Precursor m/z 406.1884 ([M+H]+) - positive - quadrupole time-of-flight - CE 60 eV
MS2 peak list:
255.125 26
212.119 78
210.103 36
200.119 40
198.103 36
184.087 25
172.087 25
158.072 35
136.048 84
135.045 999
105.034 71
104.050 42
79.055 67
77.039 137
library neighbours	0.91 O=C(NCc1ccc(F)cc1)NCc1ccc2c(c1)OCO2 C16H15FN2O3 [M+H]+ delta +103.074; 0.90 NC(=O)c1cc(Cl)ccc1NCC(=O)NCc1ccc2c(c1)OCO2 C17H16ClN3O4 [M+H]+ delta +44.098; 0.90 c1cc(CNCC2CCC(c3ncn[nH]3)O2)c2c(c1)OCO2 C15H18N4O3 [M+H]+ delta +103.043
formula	C22H23N5O3
smiles	O=C(NCc1ccc2c(c1)OCO2)N1CCCC(c2n[nH]c(-c3ccccc3)n2)C1
name	N-[(1,3-dioxaindan-5-yl)methyl]-3-(5-phenyl-1H-1,2,4-triazol-3-yl)piperidine-1-carboxamide
